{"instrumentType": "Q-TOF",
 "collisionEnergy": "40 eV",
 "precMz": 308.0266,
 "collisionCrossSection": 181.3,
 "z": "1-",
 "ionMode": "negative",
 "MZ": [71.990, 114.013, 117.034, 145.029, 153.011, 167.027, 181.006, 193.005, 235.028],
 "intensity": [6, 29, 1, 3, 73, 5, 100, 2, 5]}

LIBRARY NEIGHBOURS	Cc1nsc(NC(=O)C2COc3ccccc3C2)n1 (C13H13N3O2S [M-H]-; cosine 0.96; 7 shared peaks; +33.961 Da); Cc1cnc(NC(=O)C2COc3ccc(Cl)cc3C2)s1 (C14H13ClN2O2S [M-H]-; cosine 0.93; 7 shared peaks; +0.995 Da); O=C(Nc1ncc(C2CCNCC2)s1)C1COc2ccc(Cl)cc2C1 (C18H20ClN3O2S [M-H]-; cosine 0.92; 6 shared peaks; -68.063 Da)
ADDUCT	[M-H]-
FORMULA	C13H12ClN3O2S
FRAGMENTS	181.006 C9H6ClO2-; 167.027 C9H8ClO-; 153.011 C8H6ClO-; 145.029 C9H5O2-; 114.013 C3H4N3S-
SMILES	Cc1nsc(NC(=O)C2COc3ccc(Cl)cc3C2)n1
